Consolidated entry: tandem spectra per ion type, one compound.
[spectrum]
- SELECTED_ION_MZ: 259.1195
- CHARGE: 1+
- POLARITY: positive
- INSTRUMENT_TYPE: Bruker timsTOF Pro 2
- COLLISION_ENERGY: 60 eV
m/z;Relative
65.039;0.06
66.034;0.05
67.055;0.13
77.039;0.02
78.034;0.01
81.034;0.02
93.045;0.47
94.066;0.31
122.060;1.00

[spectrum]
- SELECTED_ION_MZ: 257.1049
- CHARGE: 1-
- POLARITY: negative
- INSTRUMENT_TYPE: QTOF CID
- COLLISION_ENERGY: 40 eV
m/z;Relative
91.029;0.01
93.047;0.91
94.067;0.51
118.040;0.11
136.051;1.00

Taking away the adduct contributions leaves 258.1122 from 259.1195 as [M+H]+; 258.1122 from 257.1049 as [M-H]-.
{"formula": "C13H14N4O2", "fragments": "from the [M-H]- precursor, 136.051 C6H6N3O-; 118.040 C6H4N3-; 94.067 C6H8N-; 93.047 C5H5N2-", "smiles": "Cc1[nH]c(C)cc1C(=O)Nc1cccc(C(N)=O)n1"}
